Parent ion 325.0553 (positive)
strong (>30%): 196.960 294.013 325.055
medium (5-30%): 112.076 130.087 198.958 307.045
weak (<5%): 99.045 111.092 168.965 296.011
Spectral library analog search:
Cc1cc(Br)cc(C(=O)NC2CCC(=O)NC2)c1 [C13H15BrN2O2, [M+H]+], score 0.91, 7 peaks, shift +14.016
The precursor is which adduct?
[M+H]+
Anyone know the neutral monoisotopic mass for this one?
324.0473
Q: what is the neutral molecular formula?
C14H17BrN2O2
Can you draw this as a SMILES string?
Cc1cc(Br)cc(C(=O)NC2CCC(=O)N(C)C2)c1
Instrument:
Bruker timsTOF Pro 2
Which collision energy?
20 eV
Collision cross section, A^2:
174.0
